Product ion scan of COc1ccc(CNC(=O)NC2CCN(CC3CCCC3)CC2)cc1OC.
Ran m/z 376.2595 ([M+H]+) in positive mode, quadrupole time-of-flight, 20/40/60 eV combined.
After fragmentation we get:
strong (>30%): 376.2600 [C21H34N3O3+] 166.1599 [C11H20N+] 151.0762 [C9H11O2+]
medium (5-30%): 209.1655 [C12H21N2O+] 183.1862 [C11H23N2+] 107.0494 [C7H7O+] 98.0967 [C6H12N+] 84.0811 [C5H10N+]
CCS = 196.4
